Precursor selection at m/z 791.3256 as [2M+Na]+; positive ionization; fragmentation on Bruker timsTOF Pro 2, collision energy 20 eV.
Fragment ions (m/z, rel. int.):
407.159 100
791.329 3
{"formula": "C21H24N2O5", "precursor_ion": "C42H48N4NaO10+", "fragments": "407.159 C21H24N2NaO5+"}
